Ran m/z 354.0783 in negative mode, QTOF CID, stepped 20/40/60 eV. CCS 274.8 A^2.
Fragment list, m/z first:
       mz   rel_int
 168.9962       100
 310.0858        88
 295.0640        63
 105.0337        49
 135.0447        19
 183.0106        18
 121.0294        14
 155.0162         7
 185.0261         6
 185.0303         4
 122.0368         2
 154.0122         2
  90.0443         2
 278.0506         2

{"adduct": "[M-H]-", "neutral_losses": "CO2 (carbon dioxide) to 310.0858", "formula": "C14H17N3O6S", "groups": "carboxylic acid, methoxy, aniline nitrogen, sulfonamide, benzene ring, pyrazole", "smiles": "Cn1cc(NS(=O)(=O)c2ccc(OC)c(CC(=O)O)c2)c(OC)n1"}
